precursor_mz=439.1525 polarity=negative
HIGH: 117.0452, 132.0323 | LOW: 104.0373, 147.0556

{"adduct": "[M-H]-", "formula": "C24H20N6O3", "precursor_ion": "C24H19N6O3-", "smiles": "COc1ccn2c(C(=O)Nc3ccc(NC(=O)c4cc5ccccn5n4)cc3C)cnc2c1", "instrument": "Orbitrap ID-X", "collision_energy": "60% (normalized)"}
